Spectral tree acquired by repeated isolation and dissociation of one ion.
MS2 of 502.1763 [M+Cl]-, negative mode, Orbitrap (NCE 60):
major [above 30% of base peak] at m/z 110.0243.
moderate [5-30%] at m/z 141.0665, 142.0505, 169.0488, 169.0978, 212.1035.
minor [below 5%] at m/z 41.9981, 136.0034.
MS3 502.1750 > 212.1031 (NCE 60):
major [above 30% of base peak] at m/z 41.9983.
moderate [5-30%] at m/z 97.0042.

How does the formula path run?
C22H30ClFN3O7- -(C13H16ClFO4)-> C9H14N3O3-
Molecular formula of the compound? C22H30FN3O7. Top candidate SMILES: COC(=O)CC(NC(=O)C(C)NC(=O)C(NC(=O)OCc1ccccc1)C(C)C)C(=O)CF.
